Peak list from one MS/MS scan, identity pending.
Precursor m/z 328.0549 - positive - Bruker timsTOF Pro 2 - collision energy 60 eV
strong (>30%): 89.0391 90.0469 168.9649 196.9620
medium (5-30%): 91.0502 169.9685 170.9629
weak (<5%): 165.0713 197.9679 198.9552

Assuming [M+H]+, what neutral mass results? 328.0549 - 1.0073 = 327.0476 Da.
The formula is C14H18BrNO3 (+1.9 ppm, RDBE 6).
Reading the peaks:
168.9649 C7H6Br+, loss of C7H13NO3
90.0469 C7H6+, loss of C7H13BrNO3
89.0391 C7H5+, loss of C7H14BrNO3
Fragment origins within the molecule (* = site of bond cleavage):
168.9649 *c1cc(C)cc(Br)c1
90.0469 *c1cc(*)cc(C)c1
89.0391 *c1cc(*)cc(C)c1
The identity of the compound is Cc1cc(Br)cc(C(=O)N2CC(CO)OCC2C)c1, formula C14H18BrNO3.
